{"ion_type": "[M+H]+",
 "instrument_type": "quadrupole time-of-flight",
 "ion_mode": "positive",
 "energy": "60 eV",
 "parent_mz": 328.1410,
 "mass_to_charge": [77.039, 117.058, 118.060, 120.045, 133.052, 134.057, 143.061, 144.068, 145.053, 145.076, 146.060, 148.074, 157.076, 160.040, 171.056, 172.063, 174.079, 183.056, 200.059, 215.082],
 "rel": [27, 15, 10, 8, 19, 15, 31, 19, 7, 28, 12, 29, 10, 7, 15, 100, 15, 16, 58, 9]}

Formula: C16H17N5O3
Smiles: COc1ccccc1-n1ncc(C(=O)NC(C)c2ncon2)c1C
